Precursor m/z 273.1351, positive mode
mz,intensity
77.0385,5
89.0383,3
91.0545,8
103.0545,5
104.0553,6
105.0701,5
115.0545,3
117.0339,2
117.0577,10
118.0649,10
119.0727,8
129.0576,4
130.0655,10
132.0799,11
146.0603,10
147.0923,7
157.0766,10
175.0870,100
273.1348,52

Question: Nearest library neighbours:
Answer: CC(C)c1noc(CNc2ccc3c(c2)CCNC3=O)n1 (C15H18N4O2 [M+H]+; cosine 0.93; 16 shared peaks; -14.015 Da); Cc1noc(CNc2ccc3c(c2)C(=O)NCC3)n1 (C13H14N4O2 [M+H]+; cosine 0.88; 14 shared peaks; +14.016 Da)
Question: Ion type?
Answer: [M+H]+
Question: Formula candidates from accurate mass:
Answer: C6H18ClFN8O (+0.8 ppm), C14H16N4O2 (+1.8 ppm), C10H22ClFN2O3 (-9.1 ppm); 20 CHNOPSFCl formulas within 10 ppm
Question: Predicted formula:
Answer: C14H16N4O2
Question: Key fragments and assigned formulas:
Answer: 175.0870 C10H11N2O+; 132.0799 C9H10N+; 117.0577 C8H7N+
Question: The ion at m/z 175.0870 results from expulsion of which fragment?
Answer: C4H6N2O
Question: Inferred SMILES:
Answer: CCc1noc(CNc2ccc3c(c2)CCNC3=O)n1
Question: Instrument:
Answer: Bruker timsTOF Pro 2
Question: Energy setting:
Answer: 20/40/60 eV combined
Question: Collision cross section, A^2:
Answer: 169.1
